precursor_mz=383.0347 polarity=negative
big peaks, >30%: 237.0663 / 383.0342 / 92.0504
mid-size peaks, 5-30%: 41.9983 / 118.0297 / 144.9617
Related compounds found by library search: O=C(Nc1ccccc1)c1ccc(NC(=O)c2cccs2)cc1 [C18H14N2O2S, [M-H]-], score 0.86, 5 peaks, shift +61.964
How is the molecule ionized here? [M-H]-
Formula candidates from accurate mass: C14H15ClF2O8 (-1.0 ppm), C11H22Cl2O8S (+1.9 ppm), C20H14Cl2N2O2 (-3.3 ppm), C11H6F6N6O3 (+3.7 ppm); 112 CHNOPSFCl formulas within 5 ppm
From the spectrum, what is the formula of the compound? C20H14Cl2N2O2
SMILES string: O=C(Nc1ccccc1)c1ccc(NC(=O)c2ccc(Cl)cc2Cl)cc1
MS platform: Orbitrap ID-X, MSn scans merged into one pseudo-MS2
CE: merged NCE 20/30/40/60
